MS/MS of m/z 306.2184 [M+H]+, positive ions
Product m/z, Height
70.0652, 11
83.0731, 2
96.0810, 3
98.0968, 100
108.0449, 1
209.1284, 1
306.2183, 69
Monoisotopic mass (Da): 305.2103
So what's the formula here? C17H27N3O2
Compound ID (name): 2-hydroxy-6-methyl-N-(1-methylpiperidin-4-yl)-N-(2-methylpropyl)pyridine-4-carboxamide
Can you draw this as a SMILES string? Cc1cc(C(=O)N(CC(C)C)C2CCN(C)CC2)cc(O)n1
Instrument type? Bruker timsTOF Pro 2
CE: 20/40/60 eV combined
Collision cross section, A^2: 177.6
